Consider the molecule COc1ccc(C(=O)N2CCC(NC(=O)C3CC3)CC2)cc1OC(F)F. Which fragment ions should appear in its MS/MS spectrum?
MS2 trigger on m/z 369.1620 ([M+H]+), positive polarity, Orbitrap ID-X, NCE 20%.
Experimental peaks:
BIG PEAKS	201.036
MID-SIZE PEAKS	84.081 / 151.123 / 369.161
SMALL PEAKS	301.136
